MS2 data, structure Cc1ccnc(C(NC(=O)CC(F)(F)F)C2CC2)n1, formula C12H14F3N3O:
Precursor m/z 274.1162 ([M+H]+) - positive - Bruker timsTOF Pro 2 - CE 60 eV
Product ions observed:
strong (>30%): 131.0614 132.0687 [C8H8N2+]
medium (5-30%): 95.0613 104.0505 105.0580 145.0771
weak (<5%): 108.0692 147.0922 [C9H11N2+]
CCS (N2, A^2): 155.9
